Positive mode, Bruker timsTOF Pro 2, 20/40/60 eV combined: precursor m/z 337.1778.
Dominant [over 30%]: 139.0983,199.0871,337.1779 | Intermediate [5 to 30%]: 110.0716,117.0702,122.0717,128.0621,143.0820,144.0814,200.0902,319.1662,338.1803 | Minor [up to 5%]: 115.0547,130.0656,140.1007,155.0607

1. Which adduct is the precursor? [M+H]+
2. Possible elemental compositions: C16H29ClO5 (+0.5 ppm), C18H20N6O (+2.0 ppm), C17H24F4O2 (-2.1 ppm), C10H24N8O3S (+3.9 ppm); 41 CHNOPSFCl formulas within 10 ppm
3. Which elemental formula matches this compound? C18H20N6O
4. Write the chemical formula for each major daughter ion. 319.1662 C18H19N6+, 199.0871 C12H11N2O+, 155.0607 C10H7N2+, 139.0983 C6H11N4+, 122.0717 C6H8N3+, 110.0716 C5H8N3+
5. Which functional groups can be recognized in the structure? amide; benzene ring; pyrazole
6. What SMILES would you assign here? Cc1ccc(-c2cc(C(=O)NCc3nncn3C3CC3)n[nH]2)c(C)c1
